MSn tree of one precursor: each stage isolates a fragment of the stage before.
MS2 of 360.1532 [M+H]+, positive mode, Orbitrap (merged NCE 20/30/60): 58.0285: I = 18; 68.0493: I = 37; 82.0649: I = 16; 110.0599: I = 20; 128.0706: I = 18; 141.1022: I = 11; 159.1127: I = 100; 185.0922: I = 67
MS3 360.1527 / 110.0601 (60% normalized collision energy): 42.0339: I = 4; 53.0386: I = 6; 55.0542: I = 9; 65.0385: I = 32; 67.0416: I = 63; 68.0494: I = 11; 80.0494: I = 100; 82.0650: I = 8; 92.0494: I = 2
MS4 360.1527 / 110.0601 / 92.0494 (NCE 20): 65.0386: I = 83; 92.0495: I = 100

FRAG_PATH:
C16H21F3N3O3+, minus C10H13F3N2O2 gives C6H8NO+, minus H2O gives C6H6N+
Candidate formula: C16H20F3N3O3. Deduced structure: CNC(=O)CC1CN(C(=O)NCc2cccc(C(F)(F)F)c2)CC1O.
